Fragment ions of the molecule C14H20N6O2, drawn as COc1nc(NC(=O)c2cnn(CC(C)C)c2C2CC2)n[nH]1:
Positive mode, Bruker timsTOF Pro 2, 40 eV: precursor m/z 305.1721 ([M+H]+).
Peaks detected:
107.061:100[C6H7N2+] 135.056:51[C7H7N2O+] 163.124:36[C10H15N2+] 191.119:34[C11H15N2O+] 80.050:26 108.045:2
CCS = 175.7
